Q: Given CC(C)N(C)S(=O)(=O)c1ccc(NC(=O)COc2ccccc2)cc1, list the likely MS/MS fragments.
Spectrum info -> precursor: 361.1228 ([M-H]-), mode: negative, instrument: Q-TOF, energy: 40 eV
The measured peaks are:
* [93.0343, 1000]
* [155.9884, 120]
* [167.0739, 491]
* [183.0689, 358]
* [225.0794, 532]
* [228.0701, 200]
* [231.0358, 162]
* [303.1166, 241]
